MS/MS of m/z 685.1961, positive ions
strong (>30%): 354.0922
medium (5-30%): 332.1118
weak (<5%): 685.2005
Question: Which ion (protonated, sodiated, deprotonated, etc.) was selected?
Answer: [2M+Na]+
Question: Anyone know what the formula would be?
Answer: C15H16F3NO4
Question: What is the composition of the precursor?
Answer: C30H32F6N2NaO8+
Question: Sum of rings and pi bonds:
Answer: 7
Question: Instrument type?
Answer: Bruker timsTOF Pro 2
Question: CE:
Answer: 20 eV
Question: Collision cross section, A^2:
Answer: 227.0
